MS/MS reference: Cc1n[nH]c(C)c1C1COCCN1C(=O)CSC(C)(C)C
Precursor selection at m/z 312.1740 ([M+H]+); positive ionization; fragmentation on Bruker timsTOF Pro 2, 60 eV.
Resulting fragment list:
69.058 (0.347) (C4H7N+)
74.006 (0.208) (C2H4NS+)
85.053 (0.535) (C4H7NO+)
86.060 (0.772) (C4H8NO+)
97.076 (0.305) (C5H9N2+)
109.077 (0.438) (C6H9N2+)
110.085 (0.627) (C6H10N2+)
111.093 (0.149) (C6H11N2+)
118.033 (0.998) (C4H8NOS+)
121.077 (0.253) (C7H9N2+)
123.093 (0.357) (C7H11N2+)
139.087 (1.000) (C7H11N2O+)
Ion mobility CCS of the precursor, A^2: 177.3
